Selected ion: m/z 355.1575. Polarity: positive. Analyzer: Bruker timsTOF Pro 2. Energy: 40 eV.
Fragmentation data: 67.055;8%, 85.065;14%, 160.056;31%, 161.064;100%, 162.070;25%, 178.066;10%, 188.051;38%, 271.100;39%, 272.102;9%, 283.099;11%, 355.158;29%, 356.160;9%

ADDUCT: [M+H]+
FORMULA: C19H19FN4O2
SMILES: Cc1cc(C(=O)Nc2cnn(CC3CCCO3)c2)c2ccc(F)cc2n1
